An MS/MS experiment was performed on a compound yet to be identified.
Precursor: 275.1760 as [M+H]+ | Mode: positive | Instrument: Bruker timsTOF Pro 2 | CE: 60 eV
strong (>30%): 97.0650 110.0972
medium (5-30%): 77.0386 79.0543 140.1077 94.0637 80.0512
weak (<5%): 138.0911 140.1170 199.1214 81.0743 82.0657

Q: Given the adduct [M+H]+, what is the neutral mass? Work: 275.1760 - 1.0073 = 274.1687 Da.
Formula: C16H22N2O2, +2.2 ppm, RDBE 7 (one of 8 candidates at 10 ppm).
How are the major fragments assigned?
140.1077 C8H14NO+, loss of C8H9NO
138.0911 C8H12NO+, loss of C8H11NO
110.0972 C7H12N+, loss of C9H11NO2
97.0650 C6H9O+, loss of C10H14N2O
94.0637 C6H8N+, loss of C10H15NO2
82.0657 C5H8N+, loss of C11H15NO2
80.0512 C5H6N+, loss of C11H17NO2
79.0543 C6H7+, loss of C10H16N2O2
77.0386 C6H5+, loss of C10H18N2O2; phenyl
The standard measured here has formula C16H22N2O2 and structure Cc1cccc(NC(=O)CN2CCC3(CCOC3)C2)c1.
